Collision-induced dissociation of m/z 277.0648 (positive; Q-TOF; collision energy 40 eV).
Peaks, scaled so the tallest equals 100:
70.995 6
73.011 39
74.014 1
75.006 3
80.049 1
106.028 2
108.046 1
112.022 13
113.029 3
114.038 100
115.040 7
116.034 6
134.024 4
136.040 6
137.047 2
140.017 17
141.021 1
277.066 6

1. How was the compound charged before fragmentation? [M+H]+
2. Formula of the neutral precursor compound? C13H12N2O3S
3. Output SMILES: C1Oc2ccc(NC(=O)c3sc(C)nc3C)cc2O1
4. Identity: N-(1,3-dioxaindan-5-yl)-2,4-dimethyl-1,3-thiazole-5-carboxamide
